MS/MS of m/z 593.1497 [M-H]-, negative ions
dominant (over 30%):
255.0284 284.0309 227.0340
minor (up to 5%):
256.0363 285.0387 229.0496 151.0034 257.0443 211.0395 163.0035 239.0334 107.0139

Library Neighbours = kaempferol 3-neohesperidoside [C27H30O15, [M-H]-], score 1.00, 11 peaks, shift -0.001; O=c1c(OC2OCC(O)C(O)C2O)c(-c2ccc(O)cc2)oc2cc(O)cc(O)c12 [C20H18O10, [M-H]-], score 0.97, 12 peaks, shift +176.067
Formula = C27H30O15
Precursor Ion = C27H29O15-
Class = Phenylpropanoids and polyketides > Flavonoids > Flavonoid glycosides
Np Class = Shikimates and Phenylpropanoids; Flavonoids; Flavonols
Groups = phenol; alcohol; glycoside; benzene ring
Smiles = CC1OC(OC2C(Oc3cc(O)c4c(=O)c(O)c(-c5ccc(O)cc5)oc4c3)OC(CO)C(O)C2O)C(O)C(O)C1O
Name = kaempferol-7-O-hexosyl(1-2)deoxyhexoside
Reported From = Camellia sinensis
Instrument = Orbitrap ID-X
Collision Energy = NCE 60%
